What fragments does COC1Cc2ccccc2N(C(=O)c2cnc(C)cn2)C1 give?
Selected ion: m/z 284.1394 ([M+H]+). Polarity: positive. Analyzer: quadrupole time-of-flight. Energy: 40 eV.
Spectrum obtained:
m/z	RA
93.046	999
111.056	37
115.055	49
117.058	73
121.041	55
130.066	355
132.081	151
158.061	43
Collision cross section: 160.8
